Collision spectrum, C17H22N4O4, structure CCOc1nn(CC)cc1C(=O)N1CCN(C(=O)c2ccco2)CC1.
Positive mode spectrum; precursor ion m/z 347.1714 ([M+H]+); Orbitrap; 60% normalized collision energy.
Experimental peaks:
95.012 <4%>
111.019 <47%>
129.029 <4%>
139.050 <100%>
139.086 <4%>
157.060 <36%>
167.081 <25%>
